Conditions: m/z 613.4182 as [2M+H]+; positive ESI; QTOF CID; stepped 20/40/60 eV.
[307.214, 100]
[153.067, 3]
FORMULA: C16H26N4O2
FRAGMENTS: 307.214 C16H27N4O2+, 153.067 C7H9N2O2+
SMILES: COCCn1ccc(C(=O)N2CCC3(CCN(C)CC3)C2)n1
